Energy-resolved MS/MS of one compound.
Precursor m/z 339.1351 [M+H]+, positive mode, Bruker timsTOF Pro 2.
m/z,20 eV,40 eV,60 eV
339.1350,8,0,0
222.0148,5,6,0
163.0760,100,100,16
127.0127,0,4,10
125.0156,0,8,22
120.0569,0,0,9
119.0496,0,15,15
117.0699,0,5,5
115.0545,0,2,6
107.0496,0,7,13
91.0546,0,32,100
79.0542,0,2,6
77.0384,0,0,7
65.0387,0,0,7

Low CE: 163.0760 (C10H11O2+) most intense. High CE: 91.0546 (C7H7+) most intense.
Base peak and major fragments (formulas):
163.0760 C10H11O2+; 119.0496 C8H7O+; 107.0496 C7H7O+; 91.0546 C7H7+
Predicted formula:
C19H18N2O4
Top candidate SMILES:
N#Cc1ccccc1OCC(=O)NCCc1ccc2c(c1)OCCO2
Compound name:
2-(2-cyanophenoxy)-N-[2-(2,3-dihydro-1,4-benzodioxin-6-yl)ethyl]acetamide
